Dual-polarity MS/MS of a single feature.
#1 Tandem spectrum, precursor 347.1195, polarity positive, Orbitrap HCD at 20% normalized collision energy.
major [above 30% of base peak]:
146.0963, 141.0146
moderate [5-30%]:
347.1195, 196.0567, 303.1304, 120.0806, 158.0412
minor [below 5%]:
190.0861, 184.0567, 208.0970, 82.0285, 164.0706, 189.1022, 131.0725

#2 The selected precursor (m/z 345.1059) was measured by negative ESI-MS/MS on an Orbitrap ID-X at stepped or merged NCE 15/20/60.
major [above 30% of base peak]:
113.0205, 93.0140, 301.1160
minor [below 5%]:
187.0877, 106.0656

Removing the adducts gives 346.1122 from 347.1195 as [M+H]+; 346.1132 from 345.1059 as [M-H]-.
{"formula": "C18H16F2N2O3", "fragments": "from the [M+H]+ precursor, 303.1304 C17H17F2N2O+; 196.0567 C10H8F2NO+; 146.0963 C10H12N+; 141.0146 C7H3F2O+; 120.0806 C8H10N+", "smiles": "Cc1ccc(N2CC(CNC(=O)c3c(F)cccc3F)OC2=O)cc1"}
